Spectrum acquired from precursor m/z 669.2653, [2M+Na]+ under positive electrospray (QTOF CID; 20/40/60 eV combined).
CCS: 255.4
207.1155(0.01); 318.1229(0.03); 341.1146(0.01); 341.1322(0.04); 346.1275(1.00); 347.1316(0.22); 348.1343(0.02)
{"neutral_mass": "323.1382", "formula": "C17H17N5O2", "fragments": "346.1275 C17H17N5NaO2+", "smiles": "c1ccc(COC)cc1C(=O)Nc1ccc(C)c(-n2cnnn2)c1", "name": "3-(methoxymethyl)-N-[4-methyl-3-(1H-1,2,3,4-tetrazol-1-yl)phenyl]benzamide"}
